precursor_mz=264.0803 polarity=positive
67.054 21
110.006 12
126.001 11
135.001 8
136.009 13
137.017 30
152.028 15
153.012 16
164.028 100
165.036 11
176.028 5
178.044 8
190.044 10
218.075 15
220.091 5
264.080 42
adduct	[M+H]+
candidate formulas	C12H13N3O2S (+0.7 ppm), C7H16F3N3S2 (-2.9 ppm), C7H8F3N7O (-4.6 ppm); 15 CHNOPSFCl formulas within 5 ppm
formula	C12H13N3O2S
neutral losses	CH2O2 (formic acid (or H2O + CO)) to 218.075
smiles	O=C(O)C1CCCN(c2ncnc3sccc23)C1
instrument	Orbitrap ID-X
collision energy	NCE 60%
